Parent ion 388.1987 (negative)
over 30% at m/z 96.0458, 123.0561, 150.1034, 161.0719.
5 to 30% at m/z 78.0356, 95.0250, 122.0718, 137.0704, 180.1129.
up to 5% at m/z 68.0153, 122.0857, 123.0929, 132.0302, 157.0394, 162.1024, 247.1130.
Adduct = [M+HCOO]-
Candidate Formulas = C18H25N5O2 (-1.0 ppm), C9H27FN9O2P (-1.3 ppm), C16H30N3O3P (-5.8 ppm), C18H30FNO2S (+6.9 ppm), C14H31ClFN3O3 (-9.6 ppm); 27 CHNOPSFCl formulas within 10 ppm
Formula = C18H25N5O2
Rdbe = 9
Smiles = CCC(NC(=O)N1CCOC(c2cnn(CC)c2)C1)c1ccncc1
Name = 2-(1-ethyl-1H-pyrazol-4-yl)-N-[1-(pyridin-4-yl)propyl]morpholine-4-carboxamide
Instrument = Bruker timsTOF Pro 2
Collision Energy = 40 eV
Ccs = 195.2
